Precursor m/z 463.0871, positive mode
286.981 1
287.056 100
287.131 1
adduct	[M+H]+
formula	C21H18O12
precursor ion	C21H19O12+
class	Flavonoids / Flavonoid glycosides
np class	Shikimates and Phenylpropanoids / Flavonoids / Flavones
name	Luteolin-7-glucuronide
smiles	OC(=O)C1OC(Oc2cc(O)c3c(=O)cc(-c4ccc(O)c(O)c4)oc3c2)C(O)C(O)C1O
reported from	Cynara cardunculus, Sonchus arvensis, Tanacetum parthenium, Origanum vulgare and 72 more
instrument	Orbitrap ID-X
collision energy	30% (normalized)
